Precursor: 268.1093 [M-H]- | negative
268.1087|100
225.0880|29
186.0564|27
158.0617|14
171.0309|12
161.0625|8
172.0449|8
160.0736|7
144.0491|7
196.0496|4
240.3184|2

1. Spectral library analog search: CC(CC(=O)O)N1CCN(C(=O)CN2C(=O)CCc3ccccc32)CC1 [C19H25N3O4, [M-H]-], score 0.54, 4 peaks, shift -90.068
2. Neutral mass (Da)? 269.1164
3. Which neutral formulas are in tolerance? C15H15N3O2 (+0.6 ppm), C14H20ClNO2 (-6.2 ppm), C9H20ClN3O4 (+8.7 ppm); 20 CHNOPSFCl formulas within 10 ppm
4. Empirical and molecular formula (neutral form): C15H15N3O2
5. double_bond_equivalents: 10
6. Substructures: amide; benzene ring; furan; pyrazole
7. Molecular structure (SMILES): CCc1ccc2occ(C(=O)Nc3ccn(C)n3)c2c1
8. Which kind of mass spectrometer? Bruker timsTOF Pro 2
9. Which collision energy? 20/40/60 eV combined
10. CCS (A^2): 180.3
